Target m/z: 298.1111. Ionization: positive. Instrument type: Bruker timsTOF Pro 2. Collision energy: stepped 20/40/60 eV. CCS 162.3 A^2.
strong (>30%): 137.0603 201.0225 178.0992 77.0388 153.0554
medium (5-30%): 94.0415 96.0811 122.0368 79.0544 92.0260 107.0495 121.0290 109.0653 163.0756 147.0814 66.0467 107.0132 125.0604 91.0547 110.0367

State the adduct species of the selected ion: [M+H]+. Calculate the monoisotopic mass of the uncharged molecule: 297.1035. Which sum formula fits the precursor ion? C14H20NO4S+. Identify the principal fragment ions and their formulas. 201.0225 C8H9O4S+, 137.0603 C8H9O2+, 96.0811 C6H10N+, 94.0415 C6H6O+, 77.0388 C6H5+. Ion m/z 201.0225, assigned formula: C8H9O4S+. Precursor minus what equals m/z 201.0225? C6H11N. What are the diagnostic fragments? 77.0388 = phenyl. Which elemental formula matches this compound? C14H19NO4S. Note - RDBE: 6. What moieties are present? methoxy; sulfonamide; benzene ring. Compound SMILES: C(=C)CN(CC=C)S(=O)(=O)c1ccc(OC)c(OC)c1.
